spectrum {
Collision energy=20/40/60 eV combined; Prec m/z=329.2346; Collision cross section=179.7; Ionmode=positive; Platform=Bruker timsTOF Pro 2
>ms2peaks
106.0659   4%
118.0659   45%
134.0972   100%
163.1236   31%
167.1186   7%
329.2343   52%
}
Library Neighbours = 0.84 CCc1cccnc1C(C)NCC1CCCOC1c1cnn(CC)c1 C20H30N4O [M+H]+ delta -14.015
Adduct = [M+H]+
Neutral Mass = 328.2263
Candidate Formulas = C19H28N4O (+3.1 ppm), C9H26F2N10O (+4.3 ppm), C12H25FN10 (+7.8 ppm); 13 CHNOPSFCl formulas within 10 ppm
Formula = C19H28N4O
Fragments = 167.1186 C9H15N2O+, 163.1236 C10H15N2+, 134.0972 C9H12N+, 118.0659 C8H8N+, 106.0659 C7H8N+
Smiles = CCc1cccnc1C(C)NCC1CCCOC1c1ccnn1C
